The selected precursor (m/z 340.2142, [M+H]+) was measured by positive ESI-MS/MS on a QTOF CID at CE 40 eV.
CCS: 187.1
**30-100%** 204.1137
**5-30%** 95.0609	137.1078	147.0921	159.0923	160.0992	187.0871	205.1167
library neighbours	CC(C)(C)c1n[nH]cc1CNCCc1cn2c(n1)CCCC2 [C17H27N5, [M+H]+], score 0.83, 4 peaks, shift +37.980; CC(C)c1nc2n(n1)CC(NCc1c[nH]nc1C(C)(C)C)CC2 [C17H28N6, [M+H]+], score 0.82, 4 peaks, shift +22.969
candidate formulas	C19H25N5O (+3.0 ppm), C11H29N7O3S (+4.9 ppm), C12H30N5O4P (+10.0 ppm); 21 CHNOPSFCl formulas within 10 ppm
formula	C19H25N5O
smiles	CCc1nc2ccccc2n1CC(=O)NC(c1cnn(C)c1)C(C)C
